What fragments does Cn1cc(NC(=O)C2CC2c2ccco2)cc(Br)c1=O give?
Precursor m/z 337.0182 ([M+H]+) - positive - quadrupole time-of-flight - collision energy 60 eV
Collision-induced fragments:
| m/z | rel. int. | ion |
|---|---|---|
| 77.0392 | 100 | C6H5+ |
| 79.0547 | 51 | C6H7+ |
| 95.0607 | 70 | C5H7N2+ |
| 96.0686 | 42 | C5H8N2+ |
| 121.0395 | 17 | C6H5N2O+ |
| 124.0633 | 74 | C6H8N2O+ |
| 174.9636 | 19 |  |
| 187.9578 | 39 | C5H5BrN2O+ |
| 202.9827 | 62 | C6H8BrN2O+ |
